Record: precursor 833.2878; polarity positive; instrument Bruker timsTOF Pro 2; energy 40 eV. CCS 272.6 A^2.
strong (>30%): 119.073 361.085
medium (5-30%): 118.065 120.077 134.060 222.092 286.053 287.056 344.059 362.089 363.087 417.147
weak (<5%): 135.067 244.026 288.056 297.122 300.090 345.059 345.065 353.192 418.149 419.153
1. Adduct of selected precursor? [2M+H]+
2. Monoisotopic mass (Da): 416.1406
3. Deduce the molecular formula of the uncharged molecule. C21H24N2O5S
4. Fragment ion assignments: 286.053 C15H12NO3S+, 119.073 C8H9N+, 118.065 C8H8N+
5. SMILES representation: CC(C)(C)NC(=O)COC(=O)c1cccc(S(=O)(=O)N2CCc3ccccc32)c1
